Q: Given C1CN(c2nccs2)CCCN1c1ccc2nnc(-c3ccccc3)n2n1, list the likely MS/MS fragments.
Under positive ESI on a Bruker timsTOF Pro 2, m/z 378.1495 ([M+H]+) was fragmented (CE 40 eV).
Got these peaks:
strong (>30%): 378.150 141.049 252.125 224.093 250.109 113.017
medium (5-30%): 197.082 127.033
Ion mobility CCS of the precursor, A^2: 180.1
